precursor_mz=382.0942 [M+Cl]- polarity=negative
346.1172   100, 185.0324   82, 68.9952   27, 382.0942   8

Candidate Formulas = C18H16F3N3O (+0.7 ppm), C20H20ClF2N (-1.3 ppm), C14H28Cl2FNOS (-1.4 ppm), C14H23FN3O2PS (+4.4 ppm); 36 CHNOPSFCl formulas within 5 ppm
Formula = C18H16F3N3O
Precursor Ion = C18H16ClF3N3O-
Fragments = 346.1172 C18H15F3N3O-, 185.0324 C8H4F3N2-, 68.9952 CF3-
Rdbe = 11
Smiles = Cc1cc(C)cc(NC(=O)Cn2c(C(F)(F)F)nc3ccccc32)c1
Instrument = Orbitrap ID-X
Collision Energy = stepped or merged NCE 15/20/60
